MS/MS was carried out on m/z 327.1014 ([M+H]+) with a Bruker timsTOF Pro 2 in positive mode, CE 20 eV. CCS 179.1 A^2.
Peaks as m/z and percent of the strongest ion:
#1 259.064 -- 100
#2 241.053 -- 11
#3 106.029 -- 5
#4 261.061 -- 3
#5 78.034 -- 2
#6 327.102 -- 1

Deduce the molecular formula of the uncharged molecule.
C17H15ClN4O
Best-matching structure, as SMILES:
O=C(NCC(c1ccc(Cl)cc1)n1ccnc1)c1ccccn1
